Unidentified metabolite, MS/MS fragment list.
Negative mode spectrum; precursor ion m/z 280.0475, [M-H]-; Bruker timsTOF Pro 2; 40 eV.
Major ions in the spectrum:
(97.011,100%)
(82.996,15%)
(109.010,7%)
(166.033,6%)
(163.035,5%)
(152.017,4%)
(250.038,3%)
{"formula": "C13H15NO2S2", "name": "N-[3-hydroxy-1-(thiophen-2-yl)propyl]-4-methylthiophene-3-carboxamide", "smiles": "c1(C)cscc1C(=O)NC(CCO)c1cccs1"}
